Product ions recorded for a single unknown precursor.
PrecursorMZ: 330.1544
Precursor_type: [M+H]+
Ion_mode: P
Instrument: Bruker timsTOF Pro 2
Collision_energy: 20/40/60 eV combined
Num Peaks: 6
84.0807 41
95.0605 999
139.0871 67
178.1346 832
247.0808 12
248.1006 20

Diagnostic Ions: 84.0807 = tetrahydropyridinium (piperidine type)
Formula: C14H18F3N5O
Smiles: Cn1nccc1CN1CCCCC1c1nnc(CC(F)(F)F)o1
